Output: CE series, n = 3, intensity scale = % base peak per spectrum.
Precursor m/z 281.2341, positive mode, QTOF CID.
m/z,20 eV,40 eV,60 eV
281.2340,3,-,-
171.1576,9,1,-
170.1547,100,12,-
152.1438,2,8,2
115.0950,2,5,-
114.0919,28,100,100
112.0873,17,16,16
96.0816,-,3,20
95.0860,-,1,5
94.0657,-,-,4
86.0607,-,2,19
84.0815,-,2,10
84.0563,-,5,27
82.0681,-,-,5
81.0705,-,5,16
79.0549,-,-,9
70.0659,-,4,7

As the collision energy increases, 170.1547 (C10H20NO+) gives way to 114.0919 (C6H12NO+) as the dominant ion.
{"adduct": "[M+H]+", "fragments": "170.1547 C10H20NO+; 114.0919 C6H12NO+; 112.0873 C5H10N3+; 96.0816 C6H10N+; 84.0563 C3H6N3+; 81.0705 C6H9+", "formula": "C15H28N4O", "smiles": "CCn1c(C)nnc1CN1CCCC1(CO)CC(C)C"}
